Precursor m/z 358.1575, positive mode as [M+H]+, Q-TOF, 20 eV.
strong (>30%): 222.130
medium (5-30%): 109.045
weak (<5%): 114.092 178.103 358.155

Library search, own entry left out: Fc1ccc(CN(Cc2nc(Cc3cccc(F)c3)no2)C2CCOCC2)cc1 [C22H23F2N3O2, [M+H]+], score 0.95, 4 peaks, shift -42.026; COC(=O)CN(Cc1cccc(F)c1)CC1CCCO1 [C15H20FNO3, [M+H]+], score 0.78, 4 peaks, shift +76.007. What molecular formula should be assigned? C19H20FN3O3. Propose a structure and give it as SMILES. Fc1ccc(CN(Cc2nc(-c3ccoc3)no2)C2CCOCC2)cc1.
